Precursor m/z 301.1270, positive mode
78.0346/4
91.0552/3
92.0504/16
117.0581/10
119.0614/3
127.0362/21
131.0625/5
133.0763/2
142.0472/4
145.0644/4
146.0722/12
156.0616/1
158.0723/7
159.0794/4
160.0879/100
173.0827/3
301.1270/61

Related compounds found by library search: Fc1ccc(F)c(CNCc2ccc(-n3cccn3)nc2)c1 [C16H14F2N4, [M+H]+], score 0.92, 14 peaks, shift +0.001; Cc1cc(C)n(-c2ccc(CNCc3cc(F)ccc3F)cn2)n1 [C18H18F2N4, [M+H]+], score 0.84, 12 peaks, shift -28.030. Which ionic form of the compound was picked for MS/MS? [M+H]+. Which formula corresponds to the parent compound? C16H14F2N4. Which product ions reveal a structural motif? 91.0552 = benzyl/tropylium. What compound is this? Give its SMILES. Fc1cccc(F)c1CNCc1ccc(-n2cccn2)nc1. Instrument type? Bruker timsTOF Pro 2. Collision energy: 20/40/60 eV combined. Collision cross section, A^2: 164.0.
